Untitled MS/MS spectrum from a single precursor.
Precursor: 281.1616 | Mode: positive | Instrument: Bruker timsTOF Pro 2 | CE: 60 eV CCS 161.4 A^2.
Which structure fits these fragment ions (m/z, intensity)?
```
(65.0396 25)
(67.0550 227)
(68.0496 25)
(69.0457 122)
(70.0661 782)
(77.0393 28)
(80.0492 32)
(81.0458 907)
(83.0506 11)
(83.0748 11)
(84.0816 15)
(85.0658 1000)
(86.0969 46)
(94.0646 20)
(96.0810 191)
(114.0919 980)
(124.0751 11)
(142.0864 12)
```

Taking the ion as [M+H]+, the neutral mass is 281.1616 - 1.0073 = 280.1543 Da.
Tolerance 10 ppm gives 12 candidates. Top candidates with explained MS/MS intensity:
C10H21FN4O4 -1.3 ppm, 99%
C13H20N4O3 +2.8 ppm, 100%
C11H25N2O4P -3.1 ppm, 97%
C11H17FN8 -6.1 ppm, 77%
Tied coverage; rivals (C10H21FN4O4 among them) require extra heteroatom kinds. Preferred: C13H20N4O3, +2.8 ppm, RDBE 6.
Consistent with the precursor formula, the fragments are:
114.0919 C6H12NO+, loss of C7H9N3O2
96.0810 C6H10N+, loss of C7H11N3O3
86.0969 C5H12N+, loss of C8H9N3O3
85.0658 C5H9O+, loss of C8H12N4O2
81.0458 C4H5N2+, loss of C9H16N2O3
80.0492 C5H6N+, loss of C8H15N3O3
70.0661 C4H8N+, loss of C9H13N3O3
69.0457 C3H5N2+, loss of C10H16N2O3
67.0550 C5H7+, loss of C8H14N4O3
Substructures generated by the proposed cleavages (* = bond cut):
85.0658 *CCCCC(*)O
81.0458 *Cc1ncc[nH]1
69.0457 *c1ncc[nH]1
The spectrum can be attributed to 2-(3-hydroxy-2-oxoazepan-1-yl)-N-[(1H-imidazol-2-yl)methyl]-N-methylacetamide, C13H20N4O3, CN(Cc1ncc[nH]1)C(=O)CN1CCCCC(O)C1=O.
